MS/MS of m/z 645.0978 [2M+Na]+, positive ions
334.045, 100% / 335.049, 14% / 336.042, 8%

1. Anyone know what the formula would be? C10H12F3N3O3S
2. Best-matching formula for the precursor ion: C20H24F6N6NaO6S2+
3. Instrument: Bruker timsTOF Pro 2
4. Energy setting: 20 eV
5. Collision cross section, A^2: 218.3
